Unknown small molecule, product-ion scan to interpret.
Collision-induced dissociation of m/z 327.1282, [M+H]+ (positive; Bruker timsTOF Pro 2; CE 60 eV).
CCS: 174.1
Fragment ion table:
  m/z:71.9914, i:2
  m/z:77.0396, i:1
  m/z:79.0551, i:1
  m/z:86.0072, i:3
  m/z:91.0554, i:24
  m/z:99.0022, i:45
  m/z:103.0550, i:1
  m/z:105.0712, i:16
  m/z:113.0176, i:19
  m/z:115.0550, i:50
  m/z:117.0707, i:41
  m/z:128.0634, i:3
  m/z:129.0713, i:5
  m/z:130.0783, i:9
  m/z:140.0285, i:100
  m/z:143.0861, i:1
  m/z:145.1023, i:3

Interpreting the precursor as [M+H]+ gives M = 327.1282 - 1.0073, i.e. 326.1209 Da.
Taking C17H18N4OS from the 54 candidates at 10 ppm (+2.4 ppm error, RDBE 11).
Formulas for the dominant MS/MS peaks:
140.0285 C5H6N3S+, loss of C12H13NO
117.0707 C9H9+, loss of C8H10N4OS
115.0550 C9H7+, loss of C8H12N4OS
113.0176 C4H5N2S+, loss of C13H14N2O
91.0554 C7H7+, loss of C10H12N4OS
ID: Cc1ccccc1C1(NC(=O)Nc2snc(C)c2C#N)CCC1  FORMULA: C17H18N4OS
